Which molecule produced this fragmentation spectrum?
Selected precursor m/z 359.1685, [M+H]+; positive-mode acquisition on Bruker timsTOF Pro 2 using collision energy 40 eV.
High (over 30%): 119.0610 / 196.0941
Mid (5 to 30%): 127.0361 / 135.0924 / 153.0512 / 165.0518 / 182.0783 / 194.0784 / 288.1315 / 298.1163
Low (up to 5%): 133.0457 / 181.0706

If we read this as [M+H]+, the neutral should be 359.1685 - 1.0073 = 358.1612 Da.
Of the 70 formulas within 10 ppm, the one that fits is C19H20F2N4O (+2.0 ppm, RDBE 11).
Which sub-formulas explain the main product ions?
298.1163 C17H14F2N3+, loss of C2H7NO
196.0941 C11H12F2N+, loss of C8H9N3O
194.0784 C11H10F2N+, loss of C8H11N3O
165.0518 C10H7F2+, loss of C9H14N4O
153.0512 C9H7F2+, loss of C10H14N4O
Likely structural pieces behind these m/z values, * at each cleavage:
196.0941 *C1CCN(C)C1c1ccc(F)c(F)c1
194.0784 *C1CCN(C)C1c1ccc(F)c(F)c1
Note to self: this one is CN1CCC(NC(=O)c2ccnc(C3CC3)n2)C1c1ccc(F)c(F)c1, C19H20F2N4O.
Positional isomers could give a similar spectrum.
